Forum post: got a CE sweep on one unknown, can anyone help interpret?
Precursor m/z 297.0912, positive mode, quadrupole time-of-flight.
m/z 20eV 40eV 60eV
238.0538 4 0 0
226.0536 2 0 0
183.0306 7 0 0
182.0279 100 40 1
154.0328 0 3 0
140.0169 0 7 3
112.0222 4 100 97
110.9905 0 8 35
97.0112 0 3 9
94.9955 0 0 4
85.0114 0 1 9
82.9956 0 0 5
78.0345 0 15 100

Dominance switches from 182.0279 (C8H8NO2S+) to 78.0345 (C5H4N+) across the collision energy range.
- Adduct: [M+H]+
- Top-ranked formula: C13H16N2O4S
- Give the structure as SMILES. CC(=O)NCc1ccc(C(=O)N2CCCC2C(=O)O)s1
